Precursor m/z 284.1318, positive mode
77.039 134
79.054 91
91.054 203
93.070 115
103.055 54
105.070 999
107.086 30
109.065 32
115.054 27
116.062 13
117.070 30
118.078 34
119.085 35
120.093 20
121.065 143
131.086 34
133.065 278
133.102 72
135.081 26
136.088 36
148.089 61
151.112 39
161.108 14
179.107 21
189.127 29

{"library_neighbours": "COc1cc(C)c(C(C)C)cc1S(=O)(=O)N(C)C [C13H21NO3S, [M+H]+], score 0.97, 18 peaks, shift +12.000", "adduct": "[M+H]+", "formula": "C14H21NO3S", "fragments": "121.065 C8H9O+, 105.070 C8H9+, 91.054 C7H7+", "smiles": "C=CCNS(=O)(=O)c1cc(C(C)C)c(C)cc1OC", "name": "2-methoxy-4-methyl-N-(prop-2-en-1-yl)-5-(propan-2-yl)benzene-1-sulfonamide", "instrument": "Bruker timsTOF Pro 2", "collision_energy": "40 eV", "ccs": "165.7"}
